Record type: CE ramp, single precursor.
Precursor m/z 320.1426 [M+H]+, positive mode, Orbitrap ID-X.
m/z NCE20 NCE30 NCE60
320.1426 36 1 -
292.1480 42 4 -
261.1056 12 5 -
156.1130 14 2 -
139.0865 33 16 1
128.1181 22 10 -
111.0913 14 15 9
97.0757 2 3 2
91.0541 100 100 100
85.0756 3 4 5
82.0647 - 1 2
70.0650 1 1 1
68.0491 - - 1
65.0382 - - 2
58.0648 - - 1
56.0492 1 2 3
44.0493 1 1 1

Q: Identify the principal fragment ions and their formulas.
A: 292.1480 C15H22N3OS+, 261.1056 C14H17N2OS+, 156.1130 C7H14N3O+, 139.0865 C7H11N2O+, 128.1181 C6H14N3+, 111.0913 C6H11N2+, 91.0541 C7H7+
Q: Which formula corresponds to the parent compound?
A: C16H21N3O2S
Q: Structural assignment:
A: c1cccc(CSCC(=O)N2CC(N3CCNC(=O)C3)C2)c1
